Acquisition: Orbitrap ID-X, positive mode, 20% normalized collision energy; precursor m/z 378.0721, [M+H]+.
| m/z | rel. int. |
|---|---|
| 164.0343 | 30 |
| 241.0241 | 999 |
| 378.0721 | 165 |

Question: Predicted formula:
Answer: C17H13F2N3O3S
Question: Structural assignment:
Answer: Cc1cc(C(F)F)nc2sc(C(=O)Nc3ccc4c(c3)OCO4)c(N)c12
Question: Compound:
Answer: 3-amino-N-(1,3-benzodioxol-5-yl)-6-(difluoromethyl)-4-methylthieno[2,3-b]pyridine-2-carboxamide
